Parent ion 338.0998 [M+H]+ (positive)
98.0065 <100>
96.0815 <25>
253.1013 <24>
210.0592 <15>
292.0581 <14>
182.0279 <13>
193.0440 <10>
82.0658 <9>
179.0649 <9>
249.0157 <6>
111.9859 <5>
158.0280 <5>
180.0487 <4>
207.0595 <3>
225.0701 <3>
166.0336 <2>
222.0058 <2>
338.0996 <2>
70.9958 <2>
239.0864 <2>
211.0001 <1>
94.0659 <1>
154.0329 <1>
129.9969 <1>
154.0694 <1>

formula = C15H19N3O2S2
fragments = 292.0581 C13H14N3OS2+; 253.1013 C12H17N2O2S+; 210.0592 C10H12NO2S+; 193.0440 C9H9N2OS+; 182.0279 C8H8NO2S+; 98.0065 C4H4NS+; 96.0815 C6H10N+; 82.0658 C5H8N+
neutral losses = C2H6O (ethanol) to 292.0581
smiles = CCOC(=O)c1csc(C2CCN(Cc3cncs3)CC2)n1
instrument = Bruker timsTOF Pro 2
collision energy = 40 eV
ccs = 175.8
